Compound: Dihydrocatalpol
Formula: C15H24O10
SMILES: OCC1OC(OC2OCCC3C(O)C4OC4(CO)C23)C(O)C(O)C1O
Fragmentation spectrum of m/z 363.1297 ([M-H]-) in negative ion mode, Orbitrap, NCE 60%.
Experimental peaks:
44.998 (67) CHO2- | 59.013 (100) C2H3O2- | 71.013 (96)
